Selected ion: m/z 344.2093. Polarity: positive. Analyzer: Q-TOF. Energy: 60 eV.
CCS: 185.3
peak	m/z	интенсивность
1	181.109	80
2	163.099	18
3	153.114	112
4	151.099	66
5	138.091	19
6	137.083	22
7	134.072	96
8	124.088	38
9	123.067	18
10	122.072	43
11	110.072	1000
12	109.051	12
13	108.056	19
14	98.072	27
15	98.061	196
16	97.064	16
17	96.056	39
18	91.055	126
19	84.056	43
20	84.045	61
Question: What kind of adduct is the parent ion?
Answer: [M+H]+
Question: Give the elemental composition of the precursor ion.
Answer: C18H26N5O2+
Question: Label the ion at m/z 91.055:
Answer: C7H7+
Question: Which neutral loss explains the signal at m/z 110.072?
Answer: C13H18N2O2
Question: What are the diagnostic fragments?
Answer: 91.055 = benzyl/tropylium
Question: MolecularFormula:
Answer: C18H25N5O2
Question: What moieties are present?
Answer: amide, tertiary amine, benzene ring, morpholine
Question: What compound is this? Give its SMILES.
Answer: CCN(Cc1ccccc1)C(=O)CN1CCOC(c2nc(C)n[nH]2)C1
